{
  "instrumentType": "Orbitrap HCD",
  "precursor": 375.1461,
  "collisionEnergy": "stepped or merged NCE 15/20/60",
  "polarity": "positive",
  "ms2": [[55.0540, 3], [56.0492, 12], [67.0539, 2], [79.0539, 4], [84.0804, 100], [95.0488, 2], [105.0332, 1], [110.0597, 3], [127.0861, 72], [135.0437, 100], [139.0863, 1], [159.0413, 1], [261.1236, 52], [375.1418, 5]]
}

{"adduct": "[M+H]+", "neutral_mass": "374.1390", "precursor_ion": "C18H20FN4O4+", "fragments": "261.1236 C14H17N2O3+; 135.0437 C8H7O2+; 127.0861 C6H11N2O+; 110.0597 C6H8NO+; 84.0804 C5H10N+; 79.0539 C6H7+; 56.0492 C3H6N+", "diagnostic_ions": "135.0437 = methylenedioxybenzyl or methoxybenzoyl; 84.0804 = tetrahydropyridinium (piperidine type)", "formula": "C18H19FN4O4", "rdbe": "11", "groups": "urea; benzene ring; piperidine; pyrimidine; aryl fluoride", "smiles": "O=C(NCc1ccc2c(c1)OCO2)N1CCCC(Oc2ncc(F)cn2)C1"}
